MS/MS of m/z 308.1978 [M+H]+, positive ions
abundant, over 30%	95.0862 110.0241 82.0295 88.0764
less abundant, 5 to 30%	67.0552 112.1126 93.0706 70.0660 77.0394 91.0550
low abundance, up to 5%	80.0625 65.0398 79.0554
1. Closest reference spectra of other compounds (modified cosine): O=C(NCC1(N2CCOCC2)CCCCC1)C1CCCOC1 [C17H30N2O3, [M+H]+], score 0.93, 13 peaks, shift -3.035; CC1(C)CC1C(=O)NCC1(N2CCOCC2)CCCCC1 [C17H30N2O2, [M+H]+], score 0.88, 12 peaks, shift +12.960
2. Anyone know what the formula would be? C16H25N3O3
3. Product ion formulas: 110.0241 C5H4NO2+; 95.0862 C7H11+; 82.0295 C4H4NO+
4. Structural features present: amide, tertiary amine, morpholine
5. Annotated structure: CC(NC(=O)Cc1ccon1)C1(N2CCOCC2)CCCC1
6. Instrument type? Bruker timsTOF Pro 2
7. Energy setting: 60 eV
8. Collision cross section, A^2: 167.9
